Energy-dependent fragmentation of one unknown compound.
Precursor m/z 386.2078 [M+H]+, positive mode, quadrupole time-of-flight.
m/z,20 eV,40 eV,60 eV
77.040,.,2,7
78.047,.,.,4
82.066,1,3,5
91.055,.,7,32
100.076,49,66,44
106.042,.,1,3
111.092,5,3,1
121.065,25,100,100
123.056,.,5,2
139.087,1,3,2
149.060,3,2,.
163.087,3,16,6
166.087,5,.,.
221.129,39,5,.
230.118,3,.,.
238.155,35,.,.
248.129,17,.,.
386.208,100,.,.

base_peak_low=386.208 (C21H28N3O4+); base_peak_high=121.065 (C8H9O+)
Formula	C21H27N3O4
Smiles	COc1cccc(CC(=O)NC2(c3nc(C4CCCC4)no3)CCOCC2)c1
Name	N-[4-(3-cyclopentyl-1,2,4-oxadiazol-5-yl)oxan-4-yl]-2-(3-methoxyphenyl)acetamide
